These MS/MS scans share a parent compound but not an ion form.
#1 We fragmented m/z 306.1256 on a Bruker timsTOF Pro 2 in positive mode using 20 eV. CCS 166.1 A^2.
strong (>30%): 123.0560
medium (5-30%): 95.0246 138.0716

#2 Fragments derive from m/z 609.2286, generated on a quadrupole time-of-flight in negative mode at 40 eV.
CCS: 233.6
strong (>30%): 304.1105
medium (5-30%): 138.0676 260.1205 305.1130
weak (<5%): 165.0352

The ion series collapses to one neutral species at 305.1183 from 306.1256 as [M+H]+; 305.1179 from 609.2286 as [2M-H]-.
Question: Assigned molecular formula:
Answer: C15H16FN3O3
Question: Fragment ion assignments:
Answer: from the [2M-H]- precursor, 304.1105 C15H15FN3O3-, 260.1205 C14H15FN3O-, 138.0676 C6H8N3O-
Question: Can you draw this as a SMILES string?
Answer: O=C(O)C(Cc1ccc(F)cc1)NC(=O)c1cnn(CC)c1
